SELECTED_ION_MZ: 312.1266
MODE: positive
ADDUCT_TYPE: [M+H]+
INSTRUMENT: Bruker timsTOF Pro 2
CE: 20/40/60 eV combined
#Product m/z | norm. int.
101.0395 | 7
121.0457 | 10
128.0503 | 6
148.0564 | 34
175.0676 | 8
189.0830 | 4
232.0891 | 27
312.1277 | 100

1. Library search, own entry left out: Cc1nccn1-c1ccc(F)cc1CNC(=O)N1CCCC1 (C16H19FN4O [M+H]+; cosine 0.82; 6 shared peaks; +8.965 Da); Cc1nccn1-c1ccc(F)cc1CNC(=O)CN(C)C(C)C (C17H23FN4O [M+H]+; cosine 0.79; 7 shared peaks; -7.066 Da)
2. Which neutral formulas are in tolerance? C12H22FNO5S (-3.0 ppm), C16H14FN5O (+3.5 ppm), C13H18FN5OS (-7.3 ppm), C11H14F5N5 (+7.7 ppm); 35 CHNOPSFCl formulas within 10 ppm
3. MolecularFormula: C16H14FN5O
4. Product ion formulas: 232.0891 C12H11FN3O+; 189.0830 C11H10FN2+; 175.0676 C10H8FN2+
5. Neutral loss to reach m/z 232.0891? C4H4N2
6. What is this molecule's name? N-{[5-fluoro-2-(2-methyl-1H-imidazol-1-yl)phenyl]methyl}pyrazine-2-carboxamide
7. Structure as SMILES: Cc1nccn1-c1ccc(F)cc1CNC(=O)c1cnccn1
